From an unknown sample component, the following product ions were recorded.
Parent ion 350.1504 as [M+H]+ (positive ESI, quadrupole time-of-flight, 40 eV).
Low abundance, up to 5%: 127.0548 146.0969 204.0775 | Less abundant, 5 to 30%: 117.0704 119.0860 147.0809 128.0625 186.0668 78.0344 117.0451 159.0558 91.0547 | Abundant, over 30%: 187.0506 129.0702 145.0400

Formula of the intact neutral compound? C20H19N3O3. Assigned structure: Cc1onc(-c2ccccn2)c1C(=O)NC1c2ccccc2CCC1O.
